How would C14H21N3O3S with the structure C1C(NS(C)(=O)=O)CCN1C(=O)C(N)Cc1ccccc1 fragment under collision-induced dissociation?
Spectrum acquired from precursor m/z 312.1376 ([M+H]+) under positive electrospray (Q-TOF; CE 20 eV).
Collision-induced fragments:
[120.081,42] C8H10N+, [165.070,100], [167.066,5], [312.138,60] C14H22N3O3S+
CCS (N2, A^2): 167.7
